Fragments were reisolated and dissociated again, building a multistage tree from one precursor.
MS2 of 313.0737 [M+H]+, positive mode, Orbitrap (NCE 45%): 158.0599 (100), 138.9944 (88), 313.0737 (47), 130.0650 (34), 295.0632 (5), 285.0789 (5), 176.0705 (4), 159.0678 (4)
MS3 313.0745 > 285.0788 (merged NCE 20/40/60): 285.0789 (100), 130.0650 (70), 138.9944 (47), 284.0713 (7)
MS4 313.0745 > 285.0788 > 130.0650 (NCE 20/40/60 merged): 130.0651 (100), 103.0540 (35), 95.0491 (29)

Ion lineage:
C17H14ClN2O2+ -(CO)-> C16H14ClN2O+ -(C7H6ClNO)-> C9H8N+
FORMULA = C17H13ClN2O2
SMILES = o1cccc1-c1ccc(CNC(=O)c2ccccc2Cl)cn1
